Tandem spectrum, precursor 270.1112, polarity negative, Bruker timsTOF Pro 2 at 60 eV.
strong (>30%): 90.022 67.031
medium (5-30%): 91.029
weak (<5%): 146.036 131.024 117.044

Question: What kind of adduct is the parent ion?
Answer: [M-H]-
Question: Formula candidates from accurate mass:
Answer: C9H22NO6P (0.0 ppm), C12H13N7O (+1.2 ppm), C9H14FN7O2 (-3.0 ppm), C17H15F2N (+4.5 ppm), C11H18ClN5O (-5.6 ppm); 23 CHNOPSFCl formulas within 10 ppm
Question: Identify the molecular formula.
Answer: C12H13N7O
Question: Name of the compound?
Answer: N-[2-(1H-imidazol-1-yl)ethyl]-3-methyl-3H-[1,2,3]triazolo[4,5-b]pyridine-6-carboxamide
Question: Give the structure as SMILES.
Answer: Cn1nnc2cc(C(=O)NCCn3ccnc3)cnc21
